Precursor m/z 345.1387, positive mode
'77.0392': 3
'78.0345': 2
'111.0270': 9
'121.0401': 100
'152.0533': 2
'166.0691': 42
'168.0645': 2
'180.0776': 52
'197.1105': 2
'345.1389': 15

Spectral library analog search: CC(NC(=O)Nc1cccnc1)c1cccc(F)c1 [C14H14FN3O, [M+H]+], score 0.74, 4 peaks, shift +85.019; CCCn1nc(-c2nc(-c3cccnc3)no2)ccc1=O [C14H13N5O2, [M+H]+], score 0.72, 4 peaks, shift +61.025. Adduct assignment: [M+H]+. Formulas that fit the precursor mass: C15H27Cl2FO3 (-2.0 ppm), C17H20N4O2S (+2.1 ppm), C14H19ClF2N6 (-3.9 ppm), C13H26ClFN2O3S (-6.5 ppm), C10H21FN4O8 (-8.5 ppm); 74 CHNOPSFCl formulas within 10 ppm. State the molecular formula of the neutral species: C17H20N4O2S. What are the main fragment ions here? 180.0776 C8H10N3O2+; 166.0691 C9H12NS+; 121.0401 C6H5N2O+; 111.0270 C6H7S+. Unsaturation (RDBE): 10. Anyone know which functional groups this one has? amide, pyridine, thiazole. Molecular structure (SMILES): CCc1nc2c(s1)C(N(C)C(=O)C(=O)Nc1cccnc1)CCC2. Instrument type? Bruker timsTOF Pro 2. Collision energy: stepped 20/40/60 eV. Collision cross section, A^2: 189.3.
